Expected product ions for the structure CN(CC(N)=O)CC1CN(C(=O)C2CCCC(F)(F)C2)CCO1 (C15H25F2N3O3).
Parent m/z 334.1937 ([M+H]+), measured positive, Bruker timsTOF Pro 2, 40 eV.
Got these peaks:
79.055;14 C6H7+,
84.081;39 C5H10N+,
99.061;100 C6H8F+,
100.076;56 C5H10NO+,
101.071;18 C4H9N2O+,
119.067;40 C6H9F2+,
127.087;96 C6H11N2O+,
143.118;15 C7H15N2O+,
188.139;29 C8H18N3O2+,
226.124;18 C12H17FNO2+,
269.166;25 C14H22FN2O2+,
289.173;30 C14H23F2N2O2+
